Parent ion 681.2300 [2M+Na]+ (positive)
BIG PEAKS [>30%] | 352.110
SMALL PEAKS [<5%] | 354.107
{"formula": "C17H19N3O2S", "instrument": "Bruker timsTOF Pro 2", "collision_energy": "20 eV", "ccs": "260.2"}
